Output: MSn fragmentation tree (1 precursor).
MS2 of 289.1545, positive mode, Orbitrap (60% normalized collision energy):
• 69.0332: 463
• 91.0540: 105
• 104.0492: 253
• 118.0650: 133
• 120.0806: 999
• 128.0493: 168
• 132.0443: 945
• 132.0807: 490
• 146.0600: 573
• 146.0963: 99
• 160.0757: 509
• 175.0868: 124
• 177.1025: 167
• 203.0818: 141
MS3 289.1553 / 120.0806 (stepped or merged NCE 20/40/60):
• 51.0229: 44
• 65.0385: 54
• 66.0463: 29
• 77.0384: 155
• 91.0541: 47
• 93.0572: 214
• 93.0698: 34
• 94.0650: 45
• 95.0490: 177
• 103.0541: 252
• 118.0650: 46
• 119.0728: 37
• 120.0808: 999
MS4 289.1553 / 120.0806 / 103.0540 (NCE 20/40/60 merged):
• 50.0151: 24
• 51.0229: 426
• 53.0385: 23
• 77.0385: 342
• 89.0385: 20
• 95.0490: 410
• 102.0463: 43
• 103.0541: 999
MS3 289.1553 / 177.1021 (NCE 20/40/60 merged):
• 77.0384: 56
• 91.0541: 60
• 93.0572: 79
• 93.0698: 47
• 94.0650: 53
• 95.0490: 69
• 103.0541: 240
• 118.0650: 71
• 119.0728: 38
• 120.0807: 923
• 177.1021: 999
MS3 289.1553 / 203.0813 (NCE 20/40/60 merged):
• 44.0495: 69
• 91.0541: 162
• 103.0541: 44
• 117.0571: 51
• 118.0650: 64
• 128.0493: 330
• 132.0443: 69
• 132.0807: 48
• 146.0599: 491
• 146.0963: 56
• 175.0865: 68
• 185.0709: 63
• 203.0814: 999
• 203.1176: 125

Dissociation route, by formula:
C16H21N2O3+, minus C8H11NO3 gives C8H10N+, minus H3N gives C8H7+
C16H21N2O3+, minus C6H8O2 gives C10H13N2O+
C16H21N2O3+, minus C5H10O gives C11H11N2O2+
1. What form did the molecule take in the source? [M+H]+
2. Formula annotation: C16H20N2O3
3. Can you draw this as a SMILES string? CC1OCCC1C(=O)Nc1ccc2c(c1)C(=O)N(C)CC2
